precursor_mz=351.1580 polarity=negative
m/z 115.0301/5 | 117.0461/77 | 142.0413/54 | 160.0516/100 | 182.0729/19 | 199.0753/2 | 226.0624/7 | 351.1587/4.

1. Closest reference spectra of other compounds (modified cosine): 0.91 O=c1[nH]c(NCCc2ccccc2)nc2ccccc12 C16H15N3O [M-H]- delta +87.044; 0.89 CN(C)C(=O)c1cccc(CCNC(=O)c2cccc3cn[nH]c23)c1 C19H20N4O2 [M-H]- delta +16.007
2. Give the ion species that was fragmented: [M-H]-
3. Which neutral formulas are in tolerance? C18H20N6O2 (+1.4 ppm), C15H26F6S (-1.9 ppm), C19H29O2PS (+7.6 ppm); 59 CHNOPSFCl formulas within 10 ppm
4. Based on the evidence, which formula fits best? C18H20N6O2
5. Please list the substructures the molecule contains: amide, lactam, benzene ring, imidazole, pyrazole
6. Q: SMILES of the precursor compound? CN1C(=O)CCC(NC(=O)c2cccc3cn[nH]c23)C1c1nccn1C
7. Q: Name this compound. N-[(2R,3R)-1-methyl-2-(1-methyl-1H-imidazol-2-yl)-6-oxopiperidin-3-yl]-1H-indazole-7-carboxamide
8. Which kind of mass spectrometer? Bruker timsTOF Pro 2
9. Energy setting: 40 eV
10. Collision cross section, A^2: 184.6
